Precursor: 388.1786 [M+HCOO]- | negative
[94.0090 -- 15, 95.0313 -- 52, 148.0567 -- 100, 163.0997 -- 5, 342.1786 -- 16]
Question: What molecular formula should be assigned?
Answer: C18H22FN5O
Question: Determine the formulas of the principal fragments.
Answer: 148.0567 C9H7FN-; 95.0313 C6H4F-
Question: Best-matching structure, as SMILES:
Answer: C1CN(C(=O)NC2CCc3c(F)cccc32)CCC1c1nncn1C
Question: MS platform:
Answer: Bruker timsTOF Pro 2
Question: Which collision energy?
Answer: 40 eV
Question: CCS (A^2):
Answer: 191.5
